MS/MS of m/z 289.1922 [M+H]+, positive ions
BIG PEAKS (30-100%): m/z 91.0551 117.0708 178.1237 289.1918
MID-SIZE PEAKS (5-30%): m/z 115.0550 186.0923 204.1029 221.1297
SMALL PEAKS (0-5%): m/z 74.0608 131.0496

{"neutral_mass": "288.1838", "candidate_formulas": "C10H24N8S (+1.6 ppm), C17H24N2O2 (+4.0 ppm), C12H22F2N6 (-8.6 ppm), C10H21FN8O (+9.3 ppm), C14H25F5 (-9.4 ppm); 13 CHNOPSFCl formulas within 10 ppm", "formula": "C17H24N2O2", "smiles": "CC(NC(=O)N1CCOC(Cc2ccccc2)C1)C1CC1", "instrument": "Bruker timsTOF Pro 2", "collision_energy": "20/40/60 eV combined", "ccs": "167.6"}
